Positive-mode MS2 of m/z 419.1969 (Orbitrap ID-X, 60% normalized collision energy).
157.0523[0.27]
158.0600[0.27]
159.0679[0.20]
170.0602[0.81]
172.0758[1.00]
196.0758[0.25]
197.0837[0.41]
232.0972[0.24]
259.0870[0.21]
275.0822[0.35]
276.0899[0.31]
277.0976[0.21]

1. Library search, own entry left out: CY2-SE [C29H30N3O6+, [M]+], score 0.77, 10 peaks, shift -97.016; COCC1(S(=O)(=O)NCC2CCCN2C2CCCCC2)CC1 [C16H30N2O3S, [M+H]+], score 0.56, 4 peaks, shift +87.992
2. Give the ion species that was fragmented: [M+H]+
3. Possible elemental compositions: C15H30ClF3N6S (+0.7 ppm), C25H26N2O4 (+0.9 ppm), C20H27ClN6O2 (+2.9 ppm), C16H33Cl2FN4O3 (-4.2 ppm); 66 CHNOPSFCl formulas within 5 ppm
4. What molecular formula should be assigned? C25H26N2O4
5. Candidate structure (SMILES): C1(=CC=Cc2oc3ccccc3[n+]2CCCCCC(=O)[O-])Oc2ccccc2N1CC
6. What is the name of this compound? CY2
